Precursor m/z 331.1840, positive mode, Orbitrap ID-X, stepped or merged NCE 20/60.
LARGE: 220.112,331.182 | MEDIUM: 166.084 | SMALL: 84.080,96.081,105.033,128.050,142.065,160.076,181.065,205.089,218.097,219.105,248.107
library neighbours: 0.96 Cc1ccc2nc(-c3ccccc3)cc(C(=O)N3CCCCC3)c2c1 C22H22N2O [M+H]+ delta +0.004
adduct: [M+H]+
formula: C19H26N2OS
smiles: Cc1ccc(CSc2nc(=O)c(CCC(C)C)c(C)[nH]2)c(C)c1
